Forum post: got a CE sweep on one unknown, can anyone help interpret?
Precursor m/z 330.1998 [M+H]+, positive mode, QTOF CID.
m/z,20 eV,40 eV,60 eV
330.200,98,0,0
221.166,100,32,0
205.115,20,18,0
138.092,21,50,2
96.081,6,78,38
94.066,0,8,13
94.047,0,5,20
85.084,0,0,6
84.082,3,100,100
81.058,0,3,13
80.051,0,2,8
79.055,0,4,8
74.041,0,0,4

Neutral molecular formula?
C16H25F2N3O2
Tentative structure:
CC(C)(C)c1cnc(CN2CCCCC2C(=O)NCC(F)F)o1
Proposed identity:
(2S)-1-[(5-tert-butyl-1,3-oxazol-2-yl)methyl]-N-(2,2-difluoroethyl)piperidine-2-carboxamide
